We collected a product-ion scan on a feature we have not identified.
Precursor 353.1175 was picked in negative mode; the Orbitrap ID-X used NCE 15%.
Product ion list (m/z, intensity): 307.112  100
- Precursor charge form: [M+HCOO]-
- Give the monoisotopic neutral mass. 308.1195
- Elemental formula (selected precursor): C16H21N2O5S-
- Determine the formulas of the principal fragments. 307.112 C15H19N2O3S-
- formula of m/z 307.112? C15H19N2O3S-
- What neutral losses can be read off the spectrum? CH2O2 (formic acid from the adduct) to 307.112
- Predicted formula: C15H20N2O3S
- Sum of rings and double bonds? 7
- Predicted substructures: amide, sulfonamide, benzene ring, pyrrolidine
- Structure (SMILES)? Cc1cccc(C2(C(=O)N3CCC(S(N)(=O)=O)C3)CC2)c1
- Name: 1-[1-(3-methylphenyl)cyclopropanecarbonyl]pyrrolidine-3-sulfonamide
